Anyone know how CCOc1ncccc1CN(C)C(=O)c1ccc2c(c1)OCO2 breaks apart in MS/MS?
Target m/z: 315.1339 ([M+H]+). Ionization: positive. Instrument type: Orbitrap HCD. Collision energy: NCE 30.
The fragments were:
108.0440[64] = C6H6NO+; 110.0597[12] = C6H8NO+; 136.0754[100] = C8H10NO+; 149.0231[44] = C8H5O3+; 180.0655[16] = C9H10NO3+; 208.0972[3]
